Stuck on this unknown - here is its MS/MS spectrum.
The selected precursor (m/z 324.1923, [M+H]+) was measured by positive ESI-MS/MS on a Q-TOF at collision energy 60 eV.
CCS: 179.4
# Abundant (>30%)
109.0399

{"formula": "C16H25N3O4", "groups": "carboxylic acid, amide, pyrazole", "smiles": "C(=O)(c1cc(C)n(C(C)(C)C)n1)N(CC(=O)O)C1CCOCC1", "name": "2-[1-(1-tert-butyl-5-methyl-1H-pyrazol-3-yl)-N-(oxan-4-yl)formamido]acetic acid"}
